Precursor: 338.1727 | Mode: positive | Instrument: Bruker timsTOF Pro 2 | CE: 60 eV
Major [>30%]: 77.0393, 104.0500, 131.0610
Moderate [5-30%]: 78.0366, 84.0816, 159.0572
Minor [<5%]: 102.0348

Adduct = [M+H]+
Formula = C17H19N7O
Groups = amide, benzene ring, piperidine, pyrazole
Name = 1-[3-methyl-4-(1H-1,2,3,4-tetrazol-1-yl)benzoyl]-3-(1H-pyrazol-1-yl)piperidine
Smiles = Cc1cc(C(=O)N2CCCC(n3cccn3)C2)ccc1-n1cnnn1
